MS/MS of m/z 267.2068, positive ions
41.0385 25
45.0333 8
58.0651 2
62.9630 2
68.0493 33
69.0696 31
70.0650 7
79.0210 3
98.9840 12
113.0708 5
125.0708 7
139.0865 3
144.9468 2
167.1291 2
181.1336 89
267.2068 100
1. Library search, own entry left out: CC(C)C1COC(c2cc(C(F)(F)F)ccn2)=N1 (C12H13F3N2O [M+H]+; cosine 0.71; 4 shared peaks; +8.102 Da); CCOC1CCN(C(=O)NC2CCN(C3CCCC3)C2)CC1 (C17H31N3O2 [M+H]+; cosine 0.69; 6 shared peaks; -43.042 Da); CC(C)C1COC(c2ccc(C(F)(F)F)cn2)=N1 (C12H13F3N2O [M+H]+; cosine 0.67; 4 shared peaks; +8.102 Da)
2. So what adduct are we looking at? [M+H]+
3. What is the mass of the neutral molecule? 266.1994
4. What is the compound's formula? C15H26N2O2
5. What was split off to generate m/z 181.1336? C5H10O
6. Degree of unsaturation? 4
7. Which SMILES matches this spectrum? CC(C)C1COC(C(C)(C)C2=NC(C(C)C)CO2)=N1
8. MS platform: Orbitrap ID-X, MSn scans merged into one pseudo-MS2
9. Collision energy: merged NCE 20/30/40/45/60
